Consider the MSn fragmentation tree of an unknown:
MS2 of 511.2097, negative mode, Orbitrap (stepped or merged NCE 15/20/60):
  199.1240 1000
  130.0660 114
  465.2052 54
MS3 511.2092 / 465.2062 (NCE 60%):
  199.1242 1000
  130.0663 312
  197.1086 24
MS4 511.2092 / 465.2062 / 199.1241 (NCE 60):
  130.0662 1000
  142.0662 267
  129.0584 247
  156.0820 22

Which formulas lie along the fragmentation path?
C28H27N6O4-, minus CH2O2 gives C27H25N6O2-, minus C14H10N4O2 gives C13H15N2-
{"adduct": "[M+HCOO]-", "formula": "C27H26N6O2", "smiles": "c1ccc(NC(=O)N2CCCC(c3cc4ccccc4[nH]3)C2)cc1Cn1nc2ccccn2c1=O"}
